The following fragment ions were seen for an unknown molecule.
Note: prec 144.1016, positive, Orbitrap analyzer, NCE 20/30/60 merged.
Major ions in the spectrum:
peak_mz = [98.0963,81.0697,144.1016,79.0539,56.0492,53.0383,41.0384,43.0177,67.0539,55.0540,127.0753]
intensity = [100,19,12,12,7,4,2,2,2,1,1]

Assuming [M+H]+, what neutral mass results? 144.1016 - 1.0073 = 143.0943 Da.
Formula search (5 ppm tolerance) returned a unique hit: C7H13NO2 [-2.1 ppm; RDBE 2].
Fragment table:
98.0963 C6H12N+, loss of formic acid (or H2O + CO) (CH2O2)
81.0697 C6H9+, loss of CH5NO2
79.0539 C6H7+, loss of CH7NO2
56.0492 C3H6N+, loss of C4H8O2
53.0383 C4H5+, loss of C3H9NO2
Bond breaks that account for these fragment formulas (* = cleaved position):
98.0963 *C1(N)CCCCC1
81.0697 *C1(*)CCCCC1
79.0539 *C1(*)CCCCC1
Superclass/class: Organic acids and derivatives > Carboxylic acids and derivatives
Structure: NC1(C(=O)O)CCCCC1 (C7H13NO2).
